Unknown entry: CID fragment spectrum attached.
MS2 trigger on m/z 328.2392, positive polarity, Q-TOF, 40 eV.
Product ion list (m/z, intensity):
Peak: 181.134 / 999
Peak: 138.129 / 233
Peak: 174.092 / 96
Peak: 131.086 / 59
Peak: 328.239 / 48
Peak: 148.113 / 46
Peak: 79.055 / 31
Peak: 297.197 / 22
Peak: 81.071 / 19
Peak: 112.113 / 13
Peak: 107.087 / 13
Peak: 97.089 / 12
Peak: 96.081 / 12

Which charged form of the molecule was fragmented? [M+H]+
Top-ranked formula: C20H29N3O
Predicted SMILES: CN1C2CCCC1CC(NC(=O)N1CCc3ccccc3CC1)C2
